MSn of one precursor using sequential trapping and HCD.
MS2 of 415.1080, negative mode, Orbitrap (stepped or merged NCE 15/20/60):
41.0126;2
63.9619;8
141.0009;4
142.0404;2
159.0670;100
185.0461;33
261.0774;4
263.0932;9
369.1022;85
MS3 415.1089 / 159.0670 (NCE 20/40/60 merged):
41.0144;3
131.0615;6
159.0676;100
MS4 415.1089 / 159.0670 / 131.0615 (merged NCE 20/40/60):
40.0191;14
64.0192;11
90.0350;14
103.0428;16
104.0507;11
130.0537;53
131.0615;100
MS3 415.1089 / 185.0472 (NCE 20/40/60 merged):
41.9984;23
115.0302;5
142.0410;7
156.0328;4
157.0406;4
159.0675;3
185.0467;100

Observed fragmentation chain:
C19H19N4O5S-, minus C11H12O5S gives C8H7N4-, minus N2 gives C8H7N2-
C19H19N4O5S-, minus C10H14O4S gives C9H5N4O-
ADDUCT: [M+HCOO]-
FORMULA: C18H18N4O3S
SMILES: c1cccc(C(=O)Nc2cccc(-c3ncn[nH]3)c2)c1S(=O)(=O)C(C)C
